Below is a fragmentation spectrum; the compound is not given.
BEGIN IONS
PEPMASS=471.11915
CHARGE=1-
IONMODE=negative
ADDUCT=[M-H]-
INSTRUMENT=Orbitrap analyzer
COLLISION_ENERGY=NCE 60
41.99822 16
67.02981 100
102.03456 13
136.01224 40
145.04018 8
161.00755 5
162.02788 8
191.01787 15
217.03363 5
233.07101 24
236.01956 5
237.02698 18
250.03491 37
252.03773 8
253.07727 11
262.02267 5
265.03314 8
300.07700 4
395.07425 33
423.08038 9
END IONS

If [M-H]- is correct, the neutral compound is 471.11915 + 1.0073 = 472.1264 Da.
With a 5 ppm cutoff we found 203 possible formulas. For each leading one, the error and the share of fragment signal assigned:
C20H21FN8OS2 +0.1 ppm, 100%
C22H24F4N2OS2 -0.4 ppm, 100%
C20H21N6O6P +0.9 ppm, 98%
C24H22F2N2O4S -0.9 ppm, 100%
C22H16F4N6O2 -1.4 ppm, 100%
Coverage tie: C22H16F4N6O2 and C20H21FN8OS2. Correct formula C22H16F4N6O2, mass error -1.4 ppm, RDBE 16.
Subformula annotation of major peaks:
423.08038 C20H10F3N6O2-, loss of C2H5F
162.02788 C5H3F3N3-, loss of C17H12FN3O2
161.00755 C4F3N4-, loss of C18H15FN2O2
145.04018 C8H5N2O-, loss of C14H10F4N4O
136.01224 C3HF3N3-, loss of C19H14FN3O2
41.99822 CNO-, loss of C21H15F4N5O; cyanate
Interpreted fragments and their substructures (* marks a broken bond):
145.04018 *c1n[nH]c(=O)c2ccccc12
136.01224 *c1nc(C(F)(F)F)nn1*
The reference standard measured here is Fluzoparib, C22H16F4N6O2, O=C(c1cc(Cc2n[nH]c(=O)c3ccccc23)ccc1F)N1CCn2nc(C(F)(F)F)nc2C1.
